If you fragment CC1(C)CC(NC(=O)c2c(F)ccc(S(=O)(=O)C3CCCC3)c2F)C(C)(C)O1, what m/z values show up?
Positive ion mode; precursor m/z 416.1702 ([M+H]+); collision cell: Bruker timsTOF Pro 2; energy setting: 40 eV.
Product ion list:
| m/z | rel. int. |
|---|---|
| 81.070 | 4 |
| 109.102 | 51 |
| 140.007 | 2 |
| 141.015 | 5 |
| 203.993 | 9 |
| 204.977 | 59 |
| 222.004 | 10 |
| 273.040 | 100 |
| 342.098 | 4 |
| 398.159 | 3 |
Ion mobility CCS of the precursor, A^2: 200.7
